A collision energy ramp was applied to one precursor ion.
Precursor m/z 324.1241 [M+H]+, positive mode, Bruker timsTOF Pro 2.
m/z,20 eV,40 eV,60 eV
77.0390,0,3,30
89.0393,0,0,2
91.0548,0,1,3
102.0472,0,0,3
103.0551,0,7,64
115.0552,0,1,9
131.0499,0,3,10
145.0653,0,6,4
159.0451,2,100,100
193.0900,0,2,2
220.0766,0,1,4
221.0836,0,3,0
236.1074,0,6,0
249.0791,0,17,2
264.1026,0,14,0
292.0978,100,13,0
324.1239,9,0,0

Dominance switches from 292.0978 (C18H14NO3+) to 159.0451 (C10H7O2+) across the collision energy range.
Assign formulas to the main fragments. 292.0978 C18H14NO3+; 264.1026 C17H14NO2+; 249.0791 C16H11NO2+; 159.0451 C10H7O2+; 103.0551 C8H7+; 77.0390 C6H5+. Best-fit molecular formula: C19H17NO4. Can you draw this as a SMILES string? COC(=O)c1ccc(C)c(NC(=O)c2oc3ccccc3c2C)c1. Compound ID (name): methyl 4-methyl-3-(3-methyl-1-benzofuran-2-amido)benzoate.
